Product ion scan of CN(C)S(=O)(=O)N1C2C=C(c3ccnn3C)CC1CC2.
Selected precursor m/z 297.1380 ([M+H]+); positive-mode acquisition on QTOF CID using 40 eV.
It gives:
TALL, >30%: 174.103 [C10H12N3+] / 160.088 [C9H10N3+] / 162.115 [C10H14N2+]. MEDIUM, 5-30%: 147.092 [C9H11N2+] / 161.103 / 173.106 [C11H13N2+] / 134.087 [C5H14N2S+] / 297.138 [C13H21N4O2S+].
Ion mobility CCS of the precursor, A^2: 166.9
